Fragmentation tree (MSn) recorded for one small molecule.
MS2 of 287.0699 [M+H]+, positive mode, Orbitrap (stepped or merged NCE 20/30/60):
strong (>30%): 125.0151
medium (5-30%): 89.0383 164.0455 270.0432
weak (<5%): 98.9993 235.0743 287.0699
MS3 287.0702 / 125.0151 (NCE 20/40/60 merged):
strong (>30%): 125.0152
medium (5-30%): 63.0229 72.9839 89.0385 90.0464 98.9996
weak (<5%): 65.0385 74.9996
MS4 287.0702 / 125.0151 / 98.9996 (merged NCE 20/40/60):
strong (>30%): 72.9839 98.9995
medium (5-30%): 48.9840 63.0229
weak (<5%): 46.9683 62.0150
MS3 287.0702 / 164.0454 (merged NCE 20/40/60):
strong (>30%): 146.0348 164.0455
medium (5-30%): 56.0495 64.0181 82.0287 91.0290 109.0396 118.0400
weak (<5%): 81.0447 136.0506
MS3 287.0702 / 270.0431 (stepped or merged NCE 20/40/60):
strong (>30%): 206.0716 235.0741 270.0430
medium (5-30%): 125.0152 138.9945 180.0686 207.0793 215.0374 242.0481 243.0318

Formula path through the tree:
C14H12ClN4O+, minus C7H6N4O gives C7H6Cl+, minus C2H2 gives C5H4Cl+
C14H12ClN4O+, minus H3N gives C14H9ClN3O+
Q: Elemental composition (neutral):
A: C14H11ClN4O
Q: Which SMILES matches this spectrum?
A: O=C(NCc1cccc(Cl)c1)c1cc2ncccn2n1
